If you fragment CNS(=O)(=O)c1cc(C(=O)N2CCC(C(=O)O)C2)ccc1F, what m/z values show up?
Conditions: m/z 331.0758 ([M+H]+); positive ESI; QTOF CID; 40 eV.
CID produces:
strong (>30%): 216.013 [C8H7FNO3S+]
medium (5-30%): 104.026 139.019 140.051 186.987 [C7H4FO3S+] 188.018 [C7H7FNO2S+] 196.007 218.010
